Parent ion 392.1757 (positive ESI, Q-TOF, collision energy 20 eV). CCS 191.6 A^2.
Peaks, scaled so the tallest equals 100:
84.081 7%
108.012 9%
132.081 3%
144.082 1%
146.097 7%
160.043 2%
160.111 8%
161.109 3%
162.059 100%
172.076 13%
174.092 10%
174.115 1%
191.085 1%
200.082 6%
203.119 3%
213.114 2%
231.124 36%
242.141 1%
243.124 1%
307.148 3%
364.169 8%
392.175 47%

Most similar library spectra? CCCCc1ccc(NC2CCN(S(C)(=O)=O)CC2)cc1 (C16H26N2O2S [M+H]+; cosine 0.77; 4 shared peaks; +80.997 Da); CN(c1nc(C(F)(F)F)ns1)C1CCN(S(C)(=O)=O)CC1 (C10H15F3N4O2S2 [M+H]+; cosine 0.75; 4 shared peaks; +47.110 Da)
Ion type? [M+H]+
What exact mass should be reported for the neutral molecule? 391.1678
Candidate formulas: C18H25N5O3S (+1.6 ppm), C13H23F2N9OS (-7.7 ppm), C15H21N9O4 (-8.2 ppm); 97 CHNOPSFCl formulas within 10 ppm
So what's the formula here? C18H25N5O3S
Peak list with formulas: 231.124 C12H15N4O+; 200.082 C11H10N3O+; 162.059 C6H12NO2S+; 108.012 C2H6NO2S+; 84.081 C5H10N+
What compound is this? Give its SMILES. Cc1ccc(-n2nnc(C(=O)N(C)C3CCN(S(C)(=O)=O)CC3)c2C)cc1
Name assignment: N-(1-methanesulfonylpiperidin-4-yl)-N,5-dimethyl-1-(4-methylphenyl)-1H-1,2,3-triazole-4-carboxamide
